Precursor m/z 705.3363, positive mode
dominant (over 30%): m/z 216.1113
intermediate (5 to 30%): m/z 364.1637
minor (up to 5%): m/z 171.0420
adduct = [2M+Na]+
neutral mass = 341.1739
formula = C19H23N3O3
fragments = 364.1637 C19H23N3NaO3+, 216.1113 C10H15N3NaO+, 171.0420 C9H8NaO2+
groups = amide; phenol; benzene ring; pyrrolidine
smiles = CCc1cccc(C(=O)N2CCC3CCC32c2nnc(CC)o2)c1O
instrument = Bruker timsTOF Pro 2
collision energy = 60 eV
ccs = 257.5
